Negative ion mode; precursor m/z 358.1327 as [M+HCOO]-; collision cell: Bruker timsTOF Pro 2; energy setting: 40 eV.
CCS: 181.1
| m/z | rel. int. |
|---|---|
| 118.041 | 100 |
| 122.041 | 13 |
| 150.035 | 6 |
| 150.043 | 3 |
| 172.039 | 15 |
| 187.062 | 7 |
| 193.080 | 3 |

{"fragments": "193.080 C10H10FN2O-, 187.062 C9H7N4O-, 122.041 C7H5FN-, 118.041 C6H4N3-", "formula": "C16H16FN5O", "rdbe": "11", "smiles": "c1cc(F)ccc1CNC(=O)NC(C)c1nnc2ccccn12"}
